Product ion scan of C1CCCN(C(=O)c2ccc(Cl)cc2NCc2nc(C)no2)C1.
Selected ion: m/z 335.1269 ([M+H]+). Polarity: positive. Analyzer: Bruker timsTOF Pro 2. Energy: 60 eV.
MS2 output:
74.0154[2.1] (C6H2+)
75.0231[10.5] (C6H3+)
85.0398[6.9] (C3H5N2O+)
86.0965[18.6] (C5H12N+)
98.0969[4.7]
102.0342[28.4] (C7H4N+)
111.0002[50.8] (C6H4Cl+)
130.0410[5.2]
138.0114[23.5] (C7H5ClN+)
138.9952[23.7] (C7H4ClO+)
166.0063[100.0] (C8H5ClNO+)
Ion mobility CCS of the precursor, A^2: 176.1
